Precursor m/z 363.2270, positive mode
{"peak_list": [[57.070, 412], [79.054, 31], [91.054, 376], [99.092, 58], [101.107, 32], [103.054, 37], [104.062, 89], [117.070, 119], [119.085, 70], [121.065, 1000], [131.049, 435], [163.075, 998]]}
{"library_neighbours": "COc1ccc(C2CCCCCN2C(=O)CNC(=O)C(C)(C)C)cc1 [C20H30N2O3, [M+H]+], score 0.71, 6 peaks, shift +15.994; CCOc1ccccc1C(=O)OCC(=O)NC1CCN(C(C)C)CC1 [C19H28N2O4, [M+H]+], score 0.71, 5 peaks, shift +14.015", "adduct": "[M+H]+", "neutral_mass": "362.2206", "formula": "C20H30N2O4", "fragments": "163.075 C10H11O2+, 131.049 C9H7O+, 121.065 C8H9O+", "diagnostic_ions": "91.054 = benzyl/tropylium; 57.070 = butyl cation", "smiles": "N1(C(=O)OC(C)(C)C)CCN(Cc2ccc(CC(=O)OC)cc2)CC1C", "instrument": "Orbitrap ID-X", "collision_energy": "NCE 60%"}
